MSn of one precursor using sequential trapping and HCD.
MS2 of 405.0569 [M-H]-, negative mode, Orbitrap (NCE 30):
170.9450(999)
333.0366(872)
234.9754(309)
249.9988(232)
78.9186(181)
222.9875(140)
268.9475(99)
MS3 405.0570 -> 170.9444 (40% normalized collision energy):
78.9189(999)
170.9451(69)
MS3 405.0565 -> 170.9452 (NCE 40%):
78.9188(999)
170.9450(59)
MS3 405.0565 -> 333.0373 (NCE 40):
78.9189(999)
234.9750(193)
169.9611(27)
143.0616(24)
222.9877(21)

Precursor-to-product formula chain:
C17H18BrN4O3- -(C11H14N4O2)-> C6H4BrO-
C17H18BrN4O3- -(C11H14N4O2)-> C6H4BrO-
C17H18BrN4O3- -(C3H4O2)-> C14H14BrN4O-
1. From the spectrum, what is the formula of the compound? C17H19BrN4O3
2. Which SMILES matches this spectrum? CC(Oc1ccc(Br)cc1)C(=O)Nc1cnn(CC(=O)NC2CC2)c1
